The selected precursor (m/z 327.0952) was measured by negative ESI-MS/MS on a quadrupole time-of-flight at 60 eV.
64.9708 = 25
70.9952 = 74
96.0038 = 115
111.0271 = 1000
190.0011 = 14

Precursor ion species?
[M-H]-
Formulas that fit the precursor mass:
C13H20N4O2S2 (-0.9 ppm), C14H21N2O3PS (+4.3 ppm), C20H21ClS (-8.5 ppm), C9H20N4O7S (-8.5 ppm); 73 CHNOPSFCl formulas within 10 ppm
Neutral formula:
C13H20N4O2S2
What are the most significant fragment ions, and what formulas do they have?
111.0271 C6H7S-, 96.0038 C5H4S-
Functional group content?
sulfonamide; thiophene
Annotation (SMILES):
Cc1cc(S(=O)(=O)NCc2nnc(C(C)C)n2C)sc1C
What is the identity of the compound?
4,5-dimethyl-N-{[4-methyl-5-(propan-2-yl)-4H-1,2,4-triazol-3-yl]methyl}thiophene-2-sulfonamide
